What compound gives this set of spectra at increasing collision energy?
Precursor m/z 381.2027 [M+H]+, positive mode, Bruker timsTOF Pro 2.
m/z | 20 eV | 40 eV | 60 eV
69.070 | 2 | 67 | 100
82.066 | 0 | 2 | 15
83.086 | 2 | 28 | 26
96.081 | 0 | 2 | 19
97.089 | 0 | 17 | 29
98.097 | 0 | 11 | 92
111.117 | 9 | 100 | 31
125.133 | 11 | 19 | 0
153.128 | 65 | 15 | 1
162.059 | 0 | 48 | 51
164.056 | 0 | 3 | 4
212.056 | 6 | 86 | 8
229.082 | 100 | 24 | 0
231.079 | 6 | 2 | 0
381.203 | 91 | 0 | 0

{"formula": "C17H30F2N2O3S", "smiles": "N1(S(=O)(=O)C(F)F)CCC(CNC(=O)CC2CCCCC2(C)C)CC1"}
